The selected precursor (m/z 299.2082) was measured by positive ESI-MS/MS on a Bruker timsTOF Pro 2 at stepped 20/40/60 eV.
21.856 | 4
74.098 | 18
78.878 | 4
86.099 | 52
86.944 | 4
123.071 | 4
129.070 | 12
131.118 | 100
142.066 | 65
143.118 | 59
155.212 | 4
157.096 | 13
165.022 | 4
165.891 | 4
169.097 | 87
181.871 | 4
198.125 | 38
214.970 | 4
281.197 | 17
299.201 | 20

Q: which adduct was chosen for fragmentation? [M+H]+. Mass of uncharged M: 298.2005. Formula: C14H26N4O3. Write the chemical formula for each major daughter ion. 169.097 C8H13N2O2+, 143.118 C7H15N2O+, 131.118 C6H15N2O+. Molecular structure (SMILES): CCN(CC)C(=O)CNC(=O)NCC(=O)NC1CCCC1. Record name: 2-({[(cyclopentylcarbamoyl)methyl]carbamoyl}amino)-N,N-diethylacetamide.
